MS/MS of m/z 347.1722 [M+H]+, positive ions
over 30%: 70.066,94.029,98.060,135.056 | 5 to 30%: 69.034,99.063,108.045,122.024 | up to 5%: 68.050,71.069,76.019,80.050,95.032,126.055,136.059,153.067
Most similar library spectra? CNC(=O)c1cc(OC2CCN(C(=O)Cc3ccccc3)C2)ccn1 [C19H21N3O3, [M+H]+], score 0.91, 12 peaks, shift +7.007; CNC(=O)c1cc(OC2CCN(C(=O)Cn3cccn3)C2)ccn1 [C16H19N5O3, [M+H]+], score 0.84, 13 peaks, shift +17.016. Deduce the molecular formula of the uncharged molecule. C17H22N4O4. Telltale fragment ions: 70.066 = pyrrolinium (proline/pyrrolidine immonium). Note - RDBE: 9. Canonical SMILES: C(C(=O)N1CCC(Oc2ccnc(C(=O)NC)c2)C1)N1CCCC1=O. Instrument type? Bruker timsTOF Pro 2. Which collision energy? 60 eV. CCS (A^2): 172.1.
